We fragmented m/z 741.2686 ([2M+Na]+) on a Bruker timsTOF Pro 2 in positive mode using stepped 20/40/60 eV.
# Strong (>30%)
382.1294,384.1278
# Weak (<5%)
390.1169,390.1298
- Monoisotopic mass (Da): 359.1401
- Proposed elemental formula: C19H22ClN3O2
